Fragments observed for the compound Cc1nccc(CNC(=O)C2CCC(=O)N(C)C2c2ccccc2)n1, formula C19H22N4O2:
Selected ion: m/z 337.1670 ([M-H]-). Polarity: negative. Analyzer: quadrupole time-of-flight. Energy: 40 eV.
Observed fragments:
84.0456	13
93.0461	11
107.0621	4
120.0563	7
122.0717	12
131.0863	12
148.0512	100
157.0657	5
158.0713	3
164.0828	4
172.0768	5
173.0595	10
174.1039	4
176.0826	34
188.1076	4
200.0833	9
214.0875	13
218.0938	15
264.1163	8
280.1455	18
CCS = 187.2
